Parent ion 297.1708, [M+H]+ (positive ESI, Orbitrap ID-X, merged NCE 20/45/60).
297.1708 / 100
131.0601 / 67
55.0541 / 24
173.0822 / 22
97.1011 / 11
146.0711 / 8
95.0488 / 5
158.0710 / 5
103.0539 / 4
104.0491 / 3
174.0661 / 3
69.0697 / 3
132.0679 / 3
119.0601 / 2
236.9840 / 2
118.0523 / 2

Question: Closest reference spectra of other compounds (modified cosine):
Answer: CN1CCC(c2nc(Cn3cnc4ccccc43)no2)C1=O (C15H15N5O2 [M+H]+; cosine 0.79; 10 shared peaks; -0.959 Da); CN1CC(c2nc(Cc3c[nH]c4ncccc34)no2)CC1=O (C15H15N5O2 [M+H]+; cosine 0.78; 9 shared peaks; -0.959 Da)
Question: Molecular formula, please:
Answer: C17H20N4O
Question: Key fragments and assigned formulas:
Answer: 173.0822 C9H9N4+; 131.0601 C8H7N2+; 55.0541 C4H7+
Question: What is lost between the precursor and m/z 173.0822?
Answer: C8H12O
Question: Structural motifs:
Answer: benzene ring; pyrazole
Question: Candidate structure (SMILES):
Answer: C1(C)(C)CCCC1c1nc(Cc2ccc3cn[nH]c3c2)no1
